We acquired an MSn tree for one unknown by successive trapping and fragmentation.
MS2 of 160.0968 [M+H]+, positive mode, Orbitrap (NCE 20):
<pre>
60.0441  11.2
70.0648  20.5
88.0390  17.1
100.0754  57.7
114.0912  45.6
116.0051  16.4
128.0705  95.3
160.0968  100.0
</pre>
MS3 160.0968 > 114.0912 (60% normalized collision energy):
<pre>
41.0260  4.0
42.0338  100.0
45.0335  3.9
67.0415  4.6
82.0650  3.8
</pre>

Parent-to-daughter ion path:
C7H14NO3+ -(CH2O2)-> C6H12NO+
Question: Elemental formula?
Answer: C7H13NO3
Question: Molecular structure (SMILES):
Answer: COC1(C)CN(CC(=O)O)C1
